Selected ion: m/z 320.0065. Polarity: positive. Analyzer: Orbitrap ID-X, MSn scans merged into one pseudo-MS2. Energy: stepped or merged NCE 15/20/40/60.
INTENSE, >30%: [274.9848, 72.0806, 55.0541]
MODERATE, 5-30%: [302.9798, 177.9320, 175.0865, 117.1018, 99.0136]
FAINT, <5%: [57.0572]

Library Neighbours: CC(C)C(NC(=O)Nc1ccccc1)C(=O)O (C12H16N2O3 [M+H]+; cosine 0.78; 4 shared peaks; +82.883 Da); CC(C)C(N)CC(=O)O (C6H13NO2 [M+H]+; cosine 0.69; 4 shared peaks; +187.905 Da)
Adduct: [M+H]+
Formula: C10H14BrN3O2S
Diagnostic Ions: 72.0806 = valine immonium
Smiles: CC(C)C(NC(=O)Nc1cscc1Br)C(N)=O
